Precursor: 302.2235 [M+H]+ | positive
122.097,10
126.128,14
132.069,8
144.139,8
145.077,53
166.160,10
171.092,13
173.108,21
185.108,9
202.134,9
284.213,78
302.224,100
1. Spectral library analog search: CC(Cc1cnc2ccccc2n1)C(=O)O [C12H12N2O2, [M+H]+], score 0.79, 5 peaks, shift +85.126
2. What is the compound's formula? C18H27N3O
3. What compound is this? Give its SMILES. CCC(O)(CC)CN1CCCC(c2nc3ccccc3[nH]2)C1
4. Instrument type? Bruker timsTOF Pro 2
5. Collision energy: stepped 20/40/60 eV
6. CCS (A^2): 172.4
